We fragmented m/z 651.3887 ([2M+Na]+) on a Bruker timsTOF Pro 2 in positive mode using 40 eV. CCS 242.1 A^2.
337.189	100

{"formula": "C19H26N2O2", "fragments": "337.189 C19H26N2NaO2+"}
